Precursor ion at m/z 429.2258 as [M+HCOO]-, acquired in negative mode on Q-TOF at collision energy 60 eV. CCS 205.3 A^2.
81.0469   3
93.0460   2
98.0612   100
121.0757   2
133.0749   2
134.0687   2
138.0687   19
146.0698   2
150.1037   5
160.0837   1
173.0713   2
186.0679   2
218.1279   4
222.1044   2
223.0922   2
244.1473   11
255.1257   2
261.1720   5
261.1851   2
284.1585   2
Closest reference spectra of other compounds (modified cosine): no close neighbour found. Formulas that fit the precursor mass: C20H28N6O2 (+0.6 ppm), C14H34Cl2N8 (-2.0 ppm), C25H33FS (-2.9 ppm); 53 CHNOPSFCl formulas within 10 ppm. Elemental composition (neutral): C20H28N6O2. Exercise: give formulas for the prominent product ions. 261.1720 C14H21N4O-; 244.1473 C14H18N3O-; 218.1279 C12H16N3O-; 150.1037 C8H12N3-; 138.0687 C6H8N3O-; 98.0612 C5H8NO-; 81.0469 C4H5N2-. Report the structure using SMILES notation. Cc1cnn(CC(=O)N2CC(CNC(=O)C3(C)CC3)C(c3cncn3C)C2)c1.
